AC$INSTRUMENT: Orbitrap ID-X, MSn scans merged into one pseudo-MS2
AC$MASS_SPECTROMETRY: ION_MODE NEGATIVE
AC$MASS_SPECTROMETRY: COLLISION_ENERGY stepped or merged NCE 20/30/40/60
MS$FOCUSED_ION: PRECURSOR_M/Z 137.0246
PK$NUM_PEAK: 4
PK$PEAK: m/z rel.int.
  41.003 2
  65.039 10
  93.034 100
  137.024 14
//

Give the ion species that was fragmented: [M-H]-
Candidate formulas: C7H6O3 (+1.3 ppm), C5H8F2S (+2.9 ppm)
Which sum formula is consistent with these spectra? C7H6O3
Key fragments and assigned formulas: 93.034 C6H5O-; 65.039 C5H5-
Neutral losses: CO2 (carbon dioxide) to 93.034
Biosynthetic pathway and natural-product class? Shikimates and Phenylpropanoids > Phenolic acids (C6-C1) > Simple phenolic acids
Compound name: salicylic acid
2D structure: O=C(O)c1ccccc1O
Where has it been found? Nicotiana tabacum, Filipendula ulmaria and others
